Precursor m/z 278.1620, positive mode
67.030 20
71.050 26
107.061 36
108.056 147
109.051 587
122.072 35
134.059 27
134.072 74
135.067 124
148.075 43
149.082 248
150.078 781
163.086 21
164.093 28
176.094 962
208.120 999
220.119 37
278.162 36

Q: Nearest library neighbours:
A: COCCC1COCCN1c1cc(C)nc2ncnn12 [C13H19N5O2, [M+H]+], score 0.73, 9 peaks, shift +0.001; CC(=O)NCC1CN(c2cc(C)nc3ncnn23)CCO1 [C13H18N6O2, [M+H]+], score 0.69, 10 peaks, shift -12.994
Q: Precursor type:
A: [M+H]+
Q: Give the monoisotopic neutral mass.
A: 277.1539
Q: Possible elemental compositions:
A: C13H19N5O2 (+3.1 ppm), C8H20ClN9 (+6.1 ppm), C8H19F4N5O (+7.8 ppm); 9 CHNOPSFCl formulas within 10 ppm
Q: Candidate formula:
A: C13H19N5O2
Q: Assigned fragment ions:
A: 220.119 C10H14N5O+, 208.120 C9H14N5O+, 176.094 C8H10N5+, 150.078 C6H8N5+, 135.067 C6H7N4+
Q: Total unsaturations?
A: 7
Q: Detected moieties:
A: methoxy, pyrimidine
Q: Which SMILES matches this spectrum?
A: COCCN(c1cc(C)nc2ncnn12)C1CCOC1
Q: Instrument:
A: Bruker timsTOF Pro 2
Q: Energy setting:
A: 40 eV
Q: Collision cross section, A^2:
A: 161.9
